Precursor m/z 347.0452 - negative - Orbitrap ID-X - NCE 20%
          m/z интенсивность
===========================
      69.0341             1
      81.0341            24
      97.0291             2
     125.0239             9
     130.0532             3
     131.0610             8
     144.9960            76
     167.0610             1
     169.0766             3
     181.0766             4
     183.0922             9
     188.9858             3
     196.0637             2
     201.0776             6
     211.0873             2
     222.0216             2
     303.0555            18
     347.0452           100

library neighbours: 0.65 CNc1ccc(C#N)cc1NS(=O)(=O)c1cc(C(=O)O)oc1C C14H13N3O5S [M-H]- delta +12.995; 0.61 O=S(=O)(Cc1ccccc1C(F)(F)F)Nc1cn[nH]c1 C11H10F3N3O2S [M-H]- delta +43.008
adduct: [M-H]-
formula: C14H12N4O5S
smiles: Cc1oc(C(=O)O)cc1S(=O)(=O)Nc1ccccc1-n1ccnn1
